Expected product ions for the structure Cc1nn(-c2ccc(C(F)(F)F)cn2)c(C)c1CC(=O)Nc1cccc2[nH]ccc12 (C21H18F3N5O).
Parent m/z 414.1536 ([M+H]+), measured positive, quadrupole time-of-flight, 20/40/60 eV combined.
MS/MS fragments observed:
| m/z | rel. int. |
|---|---|
| 133.0767 | 19 |
| 146.0218 | 5 |
| 213.0643 | 11 |
| 227.0802 | 6 |
| 237.0645 | 7 |
| 254.0915 | 100 |
| 282.0859 | 7 |
| 414.1559 | 83 |
